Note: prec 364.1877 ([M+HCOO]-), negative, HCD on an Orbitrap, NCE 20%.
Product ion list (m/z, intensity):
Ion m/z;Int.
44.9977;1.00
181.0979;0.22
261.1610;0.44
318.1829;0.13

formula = C17H25N3O3
smiles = CCc1cc(C(=O)N(CC(=O)NC)CC2CCC2)cn(C)c1=O
name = 2-[N-(cyclobutylmethyl)-1-(5-ethyl-1-methyl-6-oxo-1,6-dihydropyridin-3-yl)formamido]-N-methylacetamide
